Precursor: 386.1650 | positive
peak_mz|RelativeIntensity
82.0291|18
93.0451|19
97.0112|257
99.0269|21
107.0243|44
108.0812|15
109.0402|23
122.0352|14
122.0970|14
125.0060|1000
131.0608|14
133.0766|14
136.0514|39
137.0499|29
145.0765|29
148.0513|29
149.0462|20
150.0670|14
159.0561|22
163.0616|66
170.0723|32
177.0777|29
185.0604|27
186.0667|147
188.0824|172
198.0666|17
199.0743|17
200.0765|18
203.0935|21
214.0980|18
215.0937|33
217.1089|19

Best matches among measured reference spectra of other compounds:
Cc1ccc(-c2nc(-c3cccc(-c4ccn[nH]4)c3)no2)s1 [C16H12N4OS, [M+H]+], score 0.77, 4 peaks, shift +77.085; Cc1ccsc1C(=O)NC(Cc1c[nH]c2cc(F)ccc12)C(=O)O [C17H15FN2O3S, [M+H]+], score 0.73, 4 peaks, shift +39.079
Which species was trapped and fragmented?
[M+H]+
Formulas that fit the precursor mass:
C19H23N5O2S (+1.2 ppm), C17H25FN3O4P (+2.7 ppm), C16H21F2N5O4 (+4.1 ppm), C13H25F2N5O4S (-4.7 ppm); 87 CHNOPSFCl formulas within 10 ppm
Provide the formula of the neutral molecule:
C19H23N5O2S
Structure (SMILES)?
Cc1cscc1C(=O)NC(C)C1CCN(c2ncnc3onc(C)c23)CC1
Q: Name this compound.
4-methyl-N-[(1R)-1-(1-{3-methyl-[1,2]oxazolo[5,4-d]pyrimidin-4-yl}piperidin-4-yl)ethyl]thiophene-3-carboxamide
Which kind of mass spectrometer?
Bruker timsTOF Pro 2
Energy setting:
60 eV
Collision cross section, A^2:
191.1
